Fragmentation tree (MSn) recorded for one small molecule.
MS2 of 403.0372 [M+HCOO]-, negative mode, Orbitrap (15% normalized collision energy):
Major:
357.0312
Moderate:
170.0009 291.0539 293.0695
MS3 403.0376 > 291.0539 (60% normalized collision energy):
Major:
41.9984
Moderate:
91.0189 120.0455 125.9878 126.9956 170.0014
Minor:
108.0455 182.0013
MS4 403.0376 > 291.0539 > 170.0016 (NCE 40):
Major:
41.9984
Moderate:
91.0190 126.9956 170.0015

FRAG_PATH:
C15H16ClN2O7S- -(CH4O4S)-> C14H12ClN2O3- -(C7H7NO)-> C7H5ClNO2-
1. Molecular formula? C14H15ClN2O5S
2. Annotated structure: NC(=O)C1CCS(=O)(=O)C12CN(C(=O)c1ccc(Cl)c(O)c1)C2
3. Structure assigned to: 2-(4-chloro-3-hydroxybenzoyl)-5,5-dioxo-5lambda6-thia-2-azaspiro[3.4]octane-8-carboxamide
